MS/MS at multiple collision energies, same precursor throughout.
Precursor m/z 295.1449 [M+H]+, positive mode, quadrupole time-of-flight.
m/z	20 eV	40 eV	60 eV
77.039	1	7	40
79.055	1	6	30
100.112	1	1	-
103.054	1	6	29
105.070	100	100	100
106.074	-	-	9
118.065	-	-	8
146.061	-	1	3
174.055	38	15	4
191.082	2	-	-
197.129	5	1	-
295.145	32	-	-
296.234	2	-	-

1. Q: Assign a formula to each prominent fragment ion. 174.055 C10H8NO2+, 105.070 C8H9+, 103.054 C8H7+, 79.055 C6H7+, 77.039 C6H5+
2. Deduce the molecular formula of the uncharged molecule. C18H18N2O2
3. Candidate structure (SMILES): Cc1ccc(CNC(=O)c2ccc3c(c2)CCC(=O)N3)cc1
